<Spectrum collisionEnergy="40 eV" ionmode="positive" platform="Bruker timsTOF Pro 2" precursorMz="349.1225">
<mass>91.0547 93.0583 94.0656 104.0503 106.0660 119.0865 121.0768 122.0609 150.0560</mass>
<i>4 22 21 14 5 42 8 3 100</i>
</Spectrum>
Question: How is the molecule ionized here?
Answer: [M+H]+
Question: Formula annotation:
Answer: C17H20N2O4S
Question: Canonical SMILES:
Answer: Cc1cc(C)c(S(=O)(=O)NC(Cc2ccncc2)C(=O)O)c(C)c1
Question: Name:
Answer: 3-(pyridin-4-yl)-2-(2,4,6-trimethylbenzenesulfonamido)propanoic acid
